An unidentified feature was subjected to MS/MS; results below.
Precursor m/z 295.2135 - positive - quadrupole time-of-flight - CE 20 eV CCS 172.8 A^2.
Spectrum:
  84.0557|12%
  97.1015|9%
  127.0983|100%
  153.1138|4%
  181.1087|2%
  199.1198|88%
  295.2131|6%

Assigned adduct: [M+H]+. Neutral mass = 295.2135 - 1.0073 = 294.2062 Da.
Of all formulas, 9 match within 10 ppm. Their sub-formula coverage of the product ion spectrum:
C8H26N10S -0.1 ppm, 97%
C15H26N4O2 +2.2 ppm, 100%
C13H31N2O3P -3.4 ppm, 100%
C10H27ClN8 +5.1 ppm, 46%
C8H23FN10O +7.4 ppm, 97%
Candidate C15H26N4O2 preferred (+2.2 ppm, RDBE 5); candidates such as C13H31N2O3P achieve the same coverage only with more heteroatom kinds.
Key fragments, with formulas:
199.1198 C8H15N4O2+, loss of C7H12
153.1138 C7H13N4+, loss of C8H14O2
127.0983 C5H11N4+, loss of C10H16O2
97.1015 C7H13+, loss of C8H14N4O2
84.0557 C3H6N3+, loss of C12H21NO2
Conclusion: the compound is CC(OC1CCCCCC1)C(=O)N(C)Cc1ncnn1C, formula C15H26N4O2.
